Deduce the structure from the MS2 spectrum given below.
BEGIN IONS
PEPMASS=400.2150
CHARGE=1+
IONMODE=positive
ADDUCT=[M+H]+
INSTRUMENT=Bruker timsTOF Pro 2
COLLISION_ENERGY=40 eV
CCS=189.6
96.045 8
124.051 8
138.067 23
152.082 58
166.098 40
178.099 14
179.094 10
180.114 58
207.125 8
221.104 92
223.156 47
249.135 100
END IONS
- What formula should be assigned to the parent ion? C21H27FN5O2+
- Assign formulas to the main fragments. 249.135 C12H17N4O2+, 221.104 C10H13N4O2+, 124.051 C5H6N3O+, 96.045 C5H6NO+
- Formula: C21H26FN5O2
- Which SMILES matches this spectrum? CCOc1ccnc(N2CCCN(C(=O)NC3CC3c3ccc(F)cc3)CC2)n1
